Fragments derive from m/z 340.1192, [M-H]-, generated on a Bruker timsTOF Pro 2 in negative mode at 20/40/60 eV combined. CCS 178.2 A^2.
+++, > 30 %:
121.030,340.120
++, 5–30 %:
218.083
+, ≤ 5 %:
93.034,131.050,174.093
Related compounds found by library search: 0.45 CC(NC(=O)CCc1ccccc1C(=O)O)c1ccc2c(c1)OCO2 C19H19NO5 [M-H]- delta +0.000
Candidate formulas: C10H21FN5O5P (+0.1 ppm), C19H19NO5 (+0.5 ppm), C12H17ClFN9 (-4.3 ppm), C15H23N3O2S2 (+9.7 ppm); 61 CHNOPSFCl formulas within 10 ppm
Anyone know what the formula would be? C19H19NO5
2D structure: O=C(O)c1ccccc1CCC(=O)N1CCOc2cc(O)ccc2C1
Molecule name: 2-[3-(8-hydroxy-2,3,4,5-tetrahydro-1,4-benzoxazepin-4-yl)-3-oxopropyl]benzoic acid
